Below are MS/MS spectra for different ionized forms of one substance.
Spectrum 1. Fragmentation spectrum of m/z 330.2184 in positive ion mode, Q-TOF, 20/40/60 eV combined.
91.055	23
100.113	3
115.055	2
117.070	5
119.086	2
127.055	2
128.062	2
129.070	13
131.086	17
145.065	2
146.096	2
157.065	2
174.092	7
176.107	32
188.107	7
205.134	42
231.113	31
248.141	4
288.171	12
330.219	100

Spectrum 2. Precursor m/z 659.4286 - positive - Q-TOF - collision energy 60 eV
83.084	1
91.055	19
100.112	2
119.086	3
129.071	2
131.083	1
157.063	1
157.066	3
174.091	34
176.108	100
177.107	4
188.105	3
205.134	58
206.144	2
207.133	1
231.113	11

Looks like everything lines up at 329.2111 from 330.2184 as [M+H]+; 329.2107 from 659.4286 as [2M+H]+ neutral.
- Deduce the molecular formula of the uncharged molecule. C19H27N3O2
- Assign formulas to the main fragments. from the [M+H]+ precursor, 231.113 C13H15N2O2+; 205.134 C12H17N2O+; 176.107 C11H14NO+; 131.086 C10H11+; 91.055 C7H7+
- Exam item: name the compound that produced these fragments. 3-(hex-5-en-3-yl)-1-{[(2R,3S)-1-methyl-5-oxo-2-phenylpyrrolidin-3-yl]methyl}urea
- Compound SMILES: C=CCC(CC)NC(=O)NCC1CC(=O)N(C)C1c1ccccc1
